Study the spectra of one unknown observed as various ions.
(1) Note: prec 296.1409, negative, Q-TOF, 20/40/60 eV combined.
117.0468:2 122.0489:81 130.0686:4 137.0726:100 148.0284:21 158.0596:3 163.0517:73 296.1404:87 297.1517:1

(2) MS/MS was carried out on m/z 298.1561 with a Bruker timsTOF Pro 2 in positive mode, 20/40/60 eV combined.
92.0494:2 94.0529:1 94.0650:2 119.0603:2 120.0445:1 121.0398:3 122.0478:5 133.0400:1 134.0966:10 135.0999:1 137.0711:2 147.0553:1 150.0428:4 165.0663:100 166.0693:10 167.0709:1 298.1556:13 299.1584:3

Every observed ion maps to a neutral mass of 297.1482 from 296.1409 as [M-H]-, 297.1488 from 298.1561 as [M+H]+.
- Neutral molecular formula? C17H19N3O2
- For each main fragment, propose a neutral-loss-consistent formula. from the [M+H]+ precursor, 165.0663 C8H9N2O2+; 150.0428 C7H6N2O2+; 134.0966 C9H12N+; 122.0478 C6H6N2O+; 121.0398 C6H5N2O+
- SMILES: Cc1cc(=O)n(C)cc1NC(=O)N1CCc2ccccc2C1
